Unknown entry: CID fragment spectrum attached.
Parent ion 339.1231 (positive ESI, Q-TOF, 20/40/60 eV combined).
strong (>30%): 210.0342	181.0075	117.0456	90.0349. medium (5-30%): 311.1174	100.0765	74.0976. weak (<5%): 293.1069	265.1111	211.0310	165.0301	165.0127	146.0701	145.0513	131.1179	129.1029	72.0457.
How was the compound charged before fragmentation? [M+H]+
Formula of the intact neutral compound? C13H18N6O3S
SMILES: CCN(CC)C(=O)CNS(=O)(=O)c1cccc(-n2cnnn2)c1
Name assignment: N,N-diethyl-2-[3-(1H-1,2,3,4-tetrazol-1-yl)benzenesulfonamido]acetamide
